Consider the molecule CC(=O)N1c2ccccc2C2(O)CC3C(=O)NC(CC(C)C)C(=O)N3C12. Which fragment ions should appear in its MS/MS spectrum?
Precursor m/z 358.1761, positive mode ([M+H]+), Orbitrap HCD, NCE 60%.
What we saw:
major: 130.065 [C9H8N+] 157.076 [C10H9N2+] 158.060 [C10H8NO+]
moderate: 73.039 [C2H5N2O+] 84.081 [C5H10N+] 86.096 [C5H12N+] 105.070 [C8H9+] 120.081 [C8H10N+] 127.123 [C7H15N2+] 132.045 [C8H6NO+] 134.060 [C8H8NO+] 146.060 [C9H8NO+] 155.118 [C8H15N2O+] 169.077 [C11H9N2+] 171.113 [C8H15N2O2+] 175.087 [C10H11N2O+] 185.072 [C11H9N2O+]
minor: 44.049 [C2H6N+] 126.091 [C7H12NO+] 142.078
